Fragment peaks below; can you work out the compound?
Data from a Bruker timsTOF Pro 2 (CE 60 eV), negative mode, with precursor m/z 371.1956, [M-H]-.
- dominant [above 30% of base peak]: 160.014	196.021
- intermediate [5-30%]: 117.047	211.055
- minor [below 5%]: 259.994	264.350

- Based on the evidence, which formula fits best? C19H27F3N2O2
- Annotated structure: CCC1CCCN(C(C)(C)CNC(=O)c2cc(O)ccc2C(F)(F)F)C1
